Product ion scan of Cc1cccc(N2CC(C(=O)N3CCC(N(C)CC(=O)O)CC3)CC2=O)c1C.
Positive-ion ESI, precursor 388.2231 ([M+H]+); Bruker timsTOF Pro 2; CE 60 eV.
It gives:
Strong (> 30 %): 134.0973 [C9H12N+]. Medium (5–30 %): 105.0708 [C8H9+] 84.0820 [C5H10N+] 188.1077 [C12H14NO+] 146.0610 [C9H8NO+]. Weak (≤ 5 %): 79.0553 [C6H7+] 128.0715 [C6H10NO2+] 103.0550 [C8H7+] 119.0751 [C8H9N+] 77.0397 [C6H5+] 132.0819 [C9H10N+] 145.0893 [C10H11N+] 107.0864 [C8H11+] 174.1284 [C12H16N+] 144.0818 [C10H10N+] 91.0553 [C7H7+] 160.1124 [C11H14N+] 158.0971 [C11H12N+] 160.0766 [C10H10NO+].
